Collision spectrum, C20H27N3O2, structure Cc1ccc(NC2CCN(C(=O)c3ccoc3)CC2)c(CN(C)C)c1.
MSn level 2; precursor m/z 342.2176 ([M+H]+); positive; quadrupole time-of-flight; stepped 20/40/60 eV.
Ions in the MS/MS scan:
144.0812/240 = C10H10N+,145.0887/216 = C10H11N+,158.0969/136 = C11H12N+,160.1126/329 = C11H14N+,170.0968/176 = C12H12N+,171.1041/164 = C12H13N+,186.1283/999 = C13H16N+,297.1600/500 = C18H21N2O2+
Collision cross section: 177.0
